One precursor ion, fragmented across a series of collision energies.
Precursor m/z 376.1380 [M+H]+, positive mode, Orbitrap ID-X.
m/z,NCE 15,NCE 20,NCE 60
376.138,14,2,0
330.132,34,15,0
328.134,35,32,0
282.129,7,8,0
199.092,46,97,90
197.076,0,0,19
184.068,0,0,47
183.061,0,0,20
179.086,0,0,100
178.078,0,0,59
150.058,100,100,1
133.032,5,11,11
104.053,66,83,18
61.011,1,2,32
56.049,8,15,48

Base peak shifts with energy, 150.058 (C5H12NO2S+) first, then 179.086 (C14H11+) at the top of the ramp.
{"formula": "C20H22FNO3S", "smiles": "c1(-c2ccccc2)ccc(C(C)C(=O)NC(CCSC)C(=O)O)cc1F"}
